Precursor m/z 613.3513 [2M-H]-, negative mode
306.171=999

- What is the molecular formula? C17H25NO4
- Determine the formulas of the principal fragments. 306.171 C17H24NO4-
- MS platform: Bruker timsTOF Pro 2
- Energy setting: 40 eV
- Collision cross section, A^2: 248.4
